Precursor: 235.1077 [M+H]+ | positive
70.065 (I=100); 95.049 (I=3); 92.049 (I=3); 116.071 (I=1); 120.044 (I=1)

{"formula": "C12H14N2O3", "precursor_ion": "C12H15N2O3+", "diagnostic_ions": "70.065 = pyrrolinium (proline/pyrrolidine immonium)", "groups": "carboxylic acid; urea; benzene ring; pyrrolidine", "smiles": "O=C(O)C1CCCN1C(=O)Nc1ccccc1", "name": "1-(Phenylcarbamoyl)proline", "instrument": "Orbitrap ID-X", "collision_energy": "60% (normalized)"}
